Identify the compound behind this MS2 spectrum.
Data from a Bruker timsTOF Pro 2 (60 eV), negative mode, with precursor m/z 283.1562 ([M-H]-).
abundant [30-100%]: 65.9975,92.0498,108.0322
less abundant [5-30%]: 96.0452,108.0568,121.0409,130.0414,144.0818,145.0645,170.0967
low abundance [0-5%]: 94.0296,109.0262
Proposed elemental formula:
C16H20N4O
SMILES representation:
Cc1ccc(CN(C(=O)c2n[nH]nc2C)C2CC2)cc1C
Any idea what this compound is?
N-cyclopropyl-N-[(3,4-dimethylphenyl)methyl]-5-methyl-2H-1,2,3-triazole-4-carboxamide
